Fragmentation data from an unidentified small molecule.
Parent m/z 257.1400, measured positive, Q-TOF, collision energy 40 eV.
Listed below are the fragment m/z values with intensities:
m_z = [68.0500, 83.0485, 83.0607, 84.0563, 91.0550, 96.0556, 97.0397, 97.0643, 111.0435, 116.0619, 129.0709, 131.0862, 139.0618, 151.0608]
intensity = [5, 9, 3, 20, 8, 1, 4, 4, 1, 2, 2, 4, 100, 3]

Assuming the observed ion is [M+H]+, M is 257.1400 - 1.0073 = 256.1327 Da.
Within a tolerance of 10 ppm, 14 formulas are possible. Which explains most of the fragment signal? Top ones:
C14H16N4O +1.2 ppm, 100%
C11H17FN4O2 -3.2 ppm, 100%
C7H13FN10 +7.2 ppm, 99%
Parsimony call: C14H16N4O (+1.2 ppm, RDBE 9) beats C11H17FN4O2, which covers the fragments equally but needs more heteroatom kinds.
Interpreting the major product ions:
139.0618 C5H7N4O+, loss of C9H10
131.0862 C10H11+, loss of C4H6N4O
91.0550 C7H7+, loss of C7H10N4O; benzyl/tropylium
84.0563 C3H6N3+, loss of C11H11NO
83.0485 C5H7O+, loss of C9H10N4
68.0500 C4H6N+, loss of C10H11N3O
Annotated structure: 5-(2-benzylazetidine-1-carbonyl)-1-methyl-1H-1,2,3-triazole (C14H16N4O), O=C(c1cnnn1C)N1CCC1Cc1ccccc1
